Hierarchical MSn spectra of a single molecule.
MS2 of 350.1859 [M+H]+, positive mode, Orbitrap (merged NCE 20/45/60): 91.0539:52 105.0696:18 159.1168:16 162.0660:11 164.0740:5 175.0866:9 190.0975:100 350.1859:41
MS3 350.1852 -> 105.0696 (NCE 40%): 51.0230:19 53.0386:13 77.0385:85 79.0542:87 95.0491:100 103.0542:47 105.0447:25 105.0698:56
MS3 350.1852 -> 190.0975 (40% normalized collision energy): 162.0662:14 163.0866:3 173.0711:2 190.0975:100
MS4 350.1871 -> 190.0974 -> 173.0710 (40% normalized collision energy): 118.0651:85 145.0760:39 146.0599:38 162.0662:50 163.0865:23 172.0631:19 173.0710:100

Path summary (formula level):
C21H24N3O2+ -(C11H12O)-> C10H12N3O+ -(H3N)-> C10H9N2O+
Provide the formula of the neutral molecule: C21H23N3O2. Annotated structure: Cc1cc(=O)c(-c2noc(C(c3ccccc3)C(C)C)n2)c2n1CCC2.
